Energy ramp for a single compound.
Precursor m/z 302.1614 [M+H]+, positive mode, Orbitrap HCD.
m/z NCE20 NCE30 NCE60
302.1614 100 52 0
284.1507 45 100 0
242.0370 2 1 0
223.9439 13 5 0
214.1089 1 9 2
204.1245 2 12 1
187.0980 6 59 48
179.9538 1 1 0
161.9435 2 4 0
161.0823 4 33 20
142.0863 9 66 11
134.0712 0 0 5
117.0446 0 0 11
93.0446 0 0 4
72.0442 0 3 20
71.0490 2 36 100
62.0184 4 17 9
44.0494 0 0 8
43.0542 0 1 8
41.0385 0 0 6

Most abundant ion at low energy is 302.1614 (C15H20N5O2+); at high energy it is 71.0490 (C4H7O+).
FRAGMENTS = 284.1507 C15H18N5O+; 204.1245 C10H14N5+; 187.0980 C10H11N4+; 161.0823 C8H9N4+; 142.0863 C7H12NO2+; 72.0442 C3H6NO+; 71.0490 C4H7O+
FORMULA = C15H19N5O2
SMILES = O=C(NCCNc1cc(-n2cccc2)ncn1)C1CCCO1
